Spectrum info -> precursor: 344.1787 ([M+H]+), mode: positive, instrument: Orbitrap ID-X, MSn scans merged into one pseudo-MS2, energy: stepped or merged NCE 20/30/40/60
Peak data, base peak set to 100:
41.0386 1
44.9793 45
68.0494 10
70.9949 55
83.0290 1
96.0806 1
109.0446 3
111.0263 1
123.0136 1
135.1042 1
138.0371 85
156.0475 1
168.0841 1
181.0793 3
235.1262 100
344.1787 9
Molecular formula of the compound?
C19H25N3OS
Fragment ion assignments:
235.1262 C13H19N2S+; 138.0371 C7H8NS+; 68.0494 C4H6N+
Resolved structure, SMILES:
C1CC1c1nc(CN2CCCC(COc3cccc(C)n3)C2)cs1
